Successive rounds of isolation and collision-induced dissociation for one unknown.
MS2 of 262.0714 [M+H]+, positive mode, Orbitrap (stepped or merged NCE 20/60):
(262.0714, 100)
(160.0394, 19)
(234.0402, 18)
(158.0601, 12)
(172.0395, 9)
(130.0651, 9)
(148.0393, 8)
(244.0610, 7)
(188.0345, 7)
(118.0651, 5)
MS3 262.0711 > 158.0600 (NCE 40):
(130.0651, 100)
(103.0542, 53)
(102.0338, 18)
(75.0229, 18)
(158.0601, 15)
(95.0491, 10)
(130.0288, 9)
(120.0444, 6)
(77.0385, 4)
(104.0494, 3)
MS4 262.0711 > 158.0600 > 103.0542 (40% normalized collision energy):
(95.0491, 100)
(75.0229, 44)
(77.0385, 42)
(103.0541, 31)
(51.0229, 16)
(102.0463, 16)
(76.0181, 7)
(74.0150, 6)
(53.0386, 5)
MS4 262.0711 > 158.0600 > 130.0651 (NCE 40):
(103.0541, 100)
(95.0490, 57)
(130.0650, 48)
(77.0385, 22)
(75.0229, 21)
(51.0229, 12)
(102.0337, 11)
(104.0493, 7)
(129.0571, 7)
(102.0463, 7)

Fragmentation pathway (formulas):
C13H12NO5+ -(C3H4O4)-> C10H8NO+ -(C2HNO)-> C8H7+
C13H12NO5+ -(C3H4O4)-> C10H8NO+ -(CO)-> C9H8N+
Question: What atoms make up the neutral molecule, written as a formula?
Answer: C13H11NO5
Question: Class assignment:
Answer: Quinoline carboxylic acids
Question: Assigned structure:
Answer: c1c2c(cc3c1c(=O)c(C(=O)O)cn3CC)OCO2
Question: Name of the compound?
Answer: oxolinic acid
